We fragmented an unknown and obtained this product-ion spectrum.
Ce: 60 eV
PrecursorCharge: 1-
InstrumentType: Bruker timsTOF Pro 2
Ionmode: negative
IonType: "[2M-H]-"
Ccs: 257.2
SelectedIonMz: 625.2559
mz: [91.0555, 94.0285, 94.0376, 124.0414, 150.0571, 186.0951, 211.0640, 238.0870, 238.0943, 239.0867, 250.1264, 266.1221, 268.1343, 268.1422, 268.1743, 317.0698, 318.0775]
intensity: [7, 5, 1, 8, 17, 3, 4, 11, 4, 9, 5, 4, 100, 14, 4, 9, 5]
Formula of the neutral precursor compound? C18H19NO4. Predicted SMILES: Cc1occc1C(=O)N1CCC(C(=O)O)(c2ccccc2)CC1. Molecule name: 1-(2-methylfuran-3-carbonyl)-4-phenylpiperidine-4-carboxylic acid.
